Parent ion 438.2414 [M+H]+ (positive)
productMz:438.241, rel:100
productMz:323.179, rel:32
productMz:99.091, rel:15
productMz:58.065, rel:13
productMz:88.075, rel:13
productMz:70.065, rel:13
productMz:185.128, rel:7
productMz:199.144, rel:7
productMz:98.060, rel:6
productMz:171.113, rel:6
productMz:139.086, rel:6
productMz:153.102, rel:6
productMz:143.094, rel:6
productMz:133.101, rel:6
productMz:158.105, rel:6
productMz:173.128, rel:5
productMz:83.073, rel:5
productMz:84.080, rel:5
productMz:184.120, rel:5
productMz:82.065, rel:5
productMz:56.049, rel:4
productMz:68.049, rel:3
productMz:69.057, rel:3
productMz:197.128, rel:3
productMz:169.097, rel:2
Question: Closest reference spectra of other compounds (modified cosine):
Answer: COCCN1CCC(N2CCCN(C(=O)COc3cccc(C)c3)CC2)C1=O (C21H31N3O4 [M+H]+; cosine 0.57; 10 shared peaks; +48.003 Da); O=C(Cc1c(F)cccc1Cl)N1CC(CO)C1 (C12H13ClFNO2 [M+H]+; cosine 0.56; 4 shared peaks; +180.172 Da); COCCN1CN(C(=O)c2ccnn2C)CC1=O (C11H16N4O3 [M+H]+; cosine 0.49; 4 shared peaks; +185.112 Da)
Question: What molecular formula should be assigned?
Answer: C22H35N3O4S
Question: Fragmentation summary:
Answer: 323.179 C17H27N2O2S+; 99.091 C5H11N2+; 88.075 C4H10NO+; 70.065 C4H8N+; 58.065 C3H8N+
Question: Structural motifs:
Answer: lactam; methoxy; tertiary amine; sulfonamide; benzene ring
Question: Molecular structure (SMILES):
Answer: COCCN1CCC(N2CCCN(S(=O)(=O)c3c(C)c(C)cc(C)c3C)CC2)C1=O
Question: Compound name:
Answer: 1-(2-METHOXYETHYL)-3-[4-(2,3,5,6-TETRAMETHYLBENZENESULFONYL)-1,4-DIAZEPAN-1-YL]PYRROLIDIN-2-ONE
Question: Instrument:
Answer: Orbitrap ID-X
Question: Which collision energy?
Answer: NCE 20/45/60 merged
